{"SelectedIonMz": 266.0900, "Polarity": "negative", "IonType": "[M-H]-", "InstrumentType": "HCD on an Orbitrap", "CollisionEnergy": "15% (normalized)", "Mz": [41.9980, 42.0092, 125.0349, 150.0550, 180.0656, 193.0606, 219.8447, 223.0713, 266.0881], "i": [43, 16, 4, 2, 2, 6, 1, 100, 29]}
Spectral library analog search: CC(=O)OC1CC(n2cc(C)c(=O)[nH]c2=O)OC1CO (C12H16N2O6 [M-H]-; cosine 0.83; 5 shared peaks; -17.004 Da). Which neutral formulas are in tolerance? C10H13N5O4 (+2.0 ppm), C7H14FN5O5 (-2.3 ppm), C11H9N9 (-3.1 ppm), C10H21NO3S2 (+3.7 ppm); 9 CHNOPSFCl formulas within 5 ppm. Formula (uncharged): C10H13N5O4. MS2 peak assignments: 42.0092 N3-; 41.9980 CNO-. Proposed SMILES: Cc1cn(C2CC(N=[N+]=[N-])C(CO)O2)c(=O)[nH]c1=O. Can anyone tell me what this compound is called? zidovudine [azt].
